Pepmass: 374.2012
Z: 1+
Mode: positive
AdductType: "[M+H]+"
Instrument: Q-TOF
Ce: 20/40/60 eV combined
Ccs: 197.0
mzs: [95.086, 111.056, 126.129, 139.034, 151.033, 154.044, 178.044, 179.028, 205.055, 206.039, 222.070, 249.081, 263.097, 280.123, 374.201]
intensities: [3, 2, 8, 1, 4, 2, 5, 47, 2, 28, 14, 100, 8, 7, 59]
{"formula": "C19H27N5OS", "smiles": "CCc1csc(-n2cc(C(=O)N3CCN(C)CC34CCCCC4)cn2)n1"}
